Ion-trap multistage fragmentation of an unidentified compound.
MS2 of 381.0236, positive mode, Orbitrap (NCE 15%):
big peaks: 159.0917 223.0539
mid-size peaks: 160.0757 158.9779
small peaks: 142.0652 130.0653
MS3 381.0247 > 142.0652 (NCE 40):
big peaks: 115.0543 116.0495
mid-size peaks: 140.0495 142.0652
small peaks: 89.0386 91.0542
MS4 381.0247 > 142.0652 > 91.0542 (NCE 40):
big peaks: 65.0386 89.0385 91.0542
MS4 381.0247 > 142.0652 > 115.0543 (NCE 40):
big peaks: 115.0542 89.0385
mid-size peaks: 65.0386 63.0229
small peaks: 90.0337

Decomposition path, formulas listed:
C15H14ClN4O2S2+ -(C5H6ClN3O2S2)-> C10H8N+ -(C3HN)-> C7H7+
C15H14ClN4O2S2+ -(C5H6ClN3O2S2)-> C10H8N+ -(CHN)-> C9H7+
1. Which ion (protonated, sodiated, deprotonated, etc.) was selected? [M+H]+
2. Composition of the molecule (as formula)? C15H13ClN4O2S2
3. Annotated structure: n1c(Cl)c(S(=O)(=O)n2cc(CCN)c3ccccc32)n2ccsc12
